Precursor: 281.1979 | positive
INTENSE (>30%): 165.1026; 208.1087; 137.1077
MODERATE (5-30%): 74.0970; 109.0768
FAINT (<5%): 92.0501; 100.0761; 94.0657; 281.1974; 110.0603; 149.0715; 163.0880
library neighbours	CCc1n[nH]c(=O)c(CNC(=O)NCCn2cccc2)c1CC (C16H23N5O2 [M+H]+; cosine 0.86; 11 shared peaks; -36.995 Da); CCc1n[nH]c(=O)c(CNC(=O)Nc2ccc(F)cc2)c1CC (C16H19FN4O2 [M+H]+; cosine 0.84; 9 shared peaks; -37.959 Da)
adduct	[M+H]+
formula	C14H24N4O2
smiles	C(C)c1c(CC)n[nH]c(=O)c1CNC(=O)N(CC)CC
name	1-[(5,6-diethyl-3-oxo-2,3-dihydropyridazin-4-yl)methyl]-3,3-diethylurea
instrument	Bruker timsTOF Pro 2
collision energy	stepped 20/40/60 eV
ccs	167.3
